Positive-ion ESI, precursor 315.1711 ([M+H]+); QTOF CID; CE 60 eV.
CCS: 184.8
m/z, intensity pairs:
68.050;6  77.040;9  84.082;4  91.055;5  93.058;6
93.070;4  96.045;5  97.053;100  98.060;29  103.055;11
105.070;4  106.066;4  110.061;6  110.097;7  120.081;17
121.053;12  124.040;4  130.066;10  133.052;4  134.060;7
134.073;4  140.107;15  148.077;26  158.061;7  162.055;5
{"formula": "C18H22N2O3", "smiles": "Cc1nc(CC(C)C)oc1C(=O)Nc1ccc2c(c1)CCCO2"}
